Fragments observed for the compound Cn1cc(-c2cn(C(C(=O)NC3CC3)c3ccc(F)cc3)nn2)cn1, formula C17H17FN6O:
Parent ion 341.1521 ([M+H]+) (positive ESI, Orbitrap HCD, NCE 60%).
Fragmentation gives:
+++, 30-100%	109.0444 [C7H6F+],121.0443 [C8H6F+],145.0644,146.0522,147.0599,155.0599,164.0866 [C10H11FN+]
++, 5-30%	68.0490 [C4H6N+],84.0803,127.0537,129.0441,135.0601,202.0680
+, 0-5%	41.0384 [C3H5+],91.0539 [C7H7+],122.0397 [C7H5FN+],136.0553 [C8H7FN+],173.0508,190.0681
